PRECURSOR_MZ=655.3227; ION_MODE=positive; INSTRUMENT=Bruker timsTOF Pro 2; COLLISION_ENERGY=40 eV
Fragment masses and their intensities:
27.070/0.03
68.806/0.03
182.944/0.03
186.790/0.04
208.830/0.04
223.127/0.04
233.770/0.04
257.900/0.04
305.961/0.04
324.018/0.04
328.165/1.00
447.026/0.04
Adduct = [2M+H]+
Formula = C18H21N3O3
